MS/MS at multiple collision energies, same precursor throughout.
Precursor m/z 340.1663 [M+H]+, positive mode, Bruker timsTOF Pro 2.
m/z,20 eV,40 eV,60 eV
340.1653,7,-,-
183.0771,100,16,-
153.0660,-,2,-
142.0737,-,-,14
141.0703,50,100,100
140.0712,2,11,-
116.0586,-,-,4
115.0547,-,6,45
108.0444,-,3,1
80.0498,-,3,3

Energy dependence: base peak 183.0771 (C8H11N2O3+) at low CE -> 141.0703 (C11H9+) at high CE.
Which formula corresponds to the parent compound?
C19H21N3O3
Connectivity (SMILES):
COCCn1cc(CNCc2cccc3ccccc23)c(=O)[nH]c1=O
